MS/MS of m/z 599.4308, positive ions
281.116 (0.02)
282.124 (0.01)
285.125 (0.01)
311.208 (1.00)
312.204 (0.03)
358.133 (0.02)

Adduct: [2M+Na]+. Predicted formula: C18H28N2O. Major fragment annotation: 311.208 C18H28N2NaO+. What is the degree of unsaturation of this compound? 6. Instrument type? Bruker timsTOF Pro 2. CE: 20 eV. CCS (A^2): 242.9.
